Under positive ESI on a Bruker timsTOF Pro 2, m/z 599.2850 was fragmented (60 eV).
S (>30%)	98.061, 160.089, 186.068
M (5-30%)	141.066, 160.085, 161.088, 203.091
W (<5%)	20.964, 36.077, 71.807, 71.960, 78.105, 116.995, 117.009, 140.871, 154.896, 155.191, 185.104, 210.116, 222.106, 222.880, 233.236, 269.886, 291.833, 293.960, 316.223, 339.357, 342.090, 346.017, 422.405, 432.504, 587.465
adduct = [2M+H]+
formula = C15H17N5O2
fragments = 186.068 C10H8N3O+; 141.066 C6H9N2O2+; 98.061 C5H8NO+
rdbe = 10
smiles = CN1CC(NC(=O)Nc2cnn(-c3ccccc3)c2)CC1=O
